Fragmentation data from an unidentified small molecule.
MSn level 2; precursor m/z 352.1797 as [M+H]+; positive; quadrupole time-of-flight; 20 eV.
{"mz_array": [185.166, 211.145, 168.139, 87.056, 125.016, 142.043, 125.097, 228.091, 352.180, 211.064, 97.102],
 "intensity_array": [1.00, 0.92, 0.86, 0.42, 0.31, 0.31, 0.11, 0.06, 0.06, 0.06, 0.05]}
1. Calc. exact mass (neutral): 351.1714
2. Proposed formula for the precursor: C18H27ClN3O2+
3. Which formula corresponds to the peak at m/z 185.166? C10H21N2O+
4. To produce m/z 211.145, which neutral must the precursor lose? C7H8ClN
5. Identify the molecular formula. C18H26ClN3O2
6. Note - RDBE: 7
7. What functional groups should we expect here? amide, urea, benzene ring, aryl chloride
8. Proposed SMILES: O=C(CC1CCCCC1)NCCNC(=O)NCc1ccc(Cl)cc1
